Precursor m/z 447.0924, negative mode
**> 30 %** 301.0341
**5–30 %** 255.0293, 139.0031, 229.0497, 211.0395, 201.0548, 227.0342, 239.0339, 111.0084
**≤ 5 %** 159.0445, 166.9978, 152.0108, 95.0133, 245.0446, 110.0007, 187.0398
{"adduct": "[M-H]-", "formula": "C21H20O11", "fragments": "301.0341 C15H9O7-, 255.0293 C14H7O5-, 239.0339 C14H7O4-", "np_class": "Shikimates and Phenylpropanoids / Flavonoids / Flavonols", "name": "Rhodionin", "smiles": "CC1OC(Oc2cc(O)c3c(=O)c(O)c(-c4ccc(O)cc4)oc3c2O)C(O)C(O)C1O", "main_family": "Crassulaceae", "instrument": "Orbitrap ID-X", "collision_energy": "NCE 60%"}
